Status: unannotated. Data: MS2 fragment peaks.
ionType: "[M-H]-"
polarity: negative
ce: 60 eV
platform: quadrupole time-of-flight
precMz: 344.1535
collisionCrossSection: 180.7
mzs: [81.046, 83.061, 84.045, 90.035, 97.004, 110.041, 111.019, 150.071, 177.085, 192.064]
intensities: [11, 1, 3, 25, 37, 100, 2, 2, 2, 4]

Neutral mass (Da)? 345.1601. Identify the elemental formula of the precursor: C17H19FN5O2-. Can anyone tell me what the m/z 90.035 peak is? C6H4N-. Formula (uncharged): C17H20FN5O2. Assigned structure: Cn1cc(CNC(=O)NC2CCCN(c3cccc(F)c3)C2=O)cn1.
